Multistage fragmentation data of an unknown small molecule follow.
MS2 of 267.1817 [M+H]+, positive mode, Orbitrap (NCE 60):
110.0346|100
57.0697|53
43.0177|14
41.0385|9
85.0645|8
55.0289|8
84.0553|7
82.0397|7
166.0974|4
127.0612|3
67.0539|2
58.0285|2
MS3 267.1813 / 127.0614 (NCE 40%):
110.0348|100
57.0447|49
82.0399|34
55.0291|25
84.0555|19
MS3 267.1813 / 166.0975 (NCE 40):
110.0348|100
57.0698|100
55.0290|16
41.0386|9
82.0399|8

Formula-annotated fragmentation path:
C13H23N4O2+, minus C9H16O gives C4H7N4O+
C13H23N4O2+, minus C5H11NO gives C8H12N3O+
{"formula": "C13H22N4O2", "smiles": "C1CC(C)(NC(=O)Nc2cnn(CC(C)C)c2)CO1"}
